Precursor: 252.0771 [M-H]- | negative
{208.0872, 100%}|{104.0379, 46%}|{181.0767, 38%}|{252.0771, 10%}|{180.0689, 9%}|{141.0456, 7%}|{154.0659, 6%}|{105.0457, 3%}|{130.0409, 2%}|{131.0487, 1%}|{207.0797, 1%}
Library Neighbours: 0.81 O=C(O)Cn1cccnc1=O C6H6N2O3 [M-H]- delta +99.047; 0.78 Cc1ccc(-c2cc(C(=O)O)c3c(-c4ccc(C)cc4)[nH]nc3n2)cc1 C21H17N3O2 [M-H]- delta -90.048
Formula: C14H11N3O2
Fragments: 208.0872 C13H10N3-, 141.0456 C9H5N2-
Smiles: O=C(O)c1c[nH]cc1-c1cnn(-c2ccccc2)c1
Name: 4-(1-phenyl-1H-pyrazol-4-yl)-1H-pyrrole-3-carboxylic acid
Instrument: Orbitrap ID-X, MSn scans merged into one pseudo-MS2
Collision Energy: stepped or merged NCE 15/20/40/60
